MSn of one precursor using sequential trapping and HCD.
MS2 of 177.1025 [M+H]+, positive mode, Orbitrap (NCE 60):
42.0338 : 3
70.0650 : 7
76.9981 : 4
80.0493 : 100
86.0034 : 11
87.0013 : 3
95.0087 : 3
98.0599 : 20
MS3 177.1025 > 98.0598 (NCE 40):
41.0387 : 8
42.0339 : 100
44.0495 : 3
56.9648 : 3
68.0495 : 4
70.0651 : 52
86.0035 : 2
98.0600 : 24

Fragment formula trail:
C10H13N2O+ -(C5H5N)-> C5H8NO+
formula	C10H12N2O
class	Organoheterocyclic compounds > Pyridines and derivatives > Pyrrolidinylpyridines
smiles	CN1C(=O)CCC1c1cccnc1
name	cotinine
main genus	Nicotiana
